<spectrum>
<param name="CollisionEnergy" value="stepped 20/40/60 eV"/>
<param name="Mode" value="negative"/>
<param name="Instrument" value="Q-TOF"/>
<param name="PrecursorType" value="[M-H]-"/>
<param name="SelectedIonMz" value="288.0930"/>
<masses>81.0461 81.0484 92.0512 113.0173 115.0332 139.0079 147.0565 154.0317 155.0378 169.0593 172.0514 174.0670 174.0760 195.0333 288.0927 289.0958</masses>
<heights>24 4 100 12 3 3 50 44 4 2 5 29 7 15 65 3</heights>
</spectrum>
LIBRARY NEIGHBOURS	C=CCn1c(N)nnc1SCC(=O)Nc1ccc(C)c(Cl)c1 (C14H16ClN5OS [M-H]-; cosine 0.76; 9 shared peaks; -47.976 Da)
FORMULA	C13H15N5OS
RDBE	9
GROUPS	amide; thioether; benzene ring
SMILES	n1(CC=C)c(N)nnc1SCC(=O)Nc1ccccc1
